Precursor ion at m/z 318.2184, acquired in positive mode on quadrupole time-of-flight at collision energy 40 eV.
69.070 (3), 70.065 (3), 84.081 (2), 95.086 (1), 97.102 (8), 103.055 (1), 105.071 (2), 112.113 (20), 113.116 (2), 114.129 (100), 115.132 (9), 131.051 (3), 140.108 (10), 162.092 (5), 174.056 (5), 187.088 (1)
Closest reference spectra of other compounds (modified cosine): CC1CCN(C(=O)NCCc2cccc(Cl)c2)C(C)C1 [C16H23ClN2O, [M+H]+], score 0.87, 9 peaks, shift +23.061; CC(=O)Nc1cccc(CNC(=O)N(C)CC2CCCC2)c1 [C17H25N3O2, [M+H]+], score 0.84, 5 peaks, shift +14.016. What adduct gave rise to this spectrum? [M+H]+. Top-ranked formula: C18H27N3O2. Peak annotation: 174.056 C10H8NO2+, 162.092 C10H12NO+, 140.108 C8H14NO+, 131.051 C9H7O+, 114.129 C7H16N+, 112.113 C7H14N+, 97.102 C7H13+. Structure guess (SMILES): CNC(=O)c1cccc(CCNC(=O)N2CCC(C)CC2C)c1.
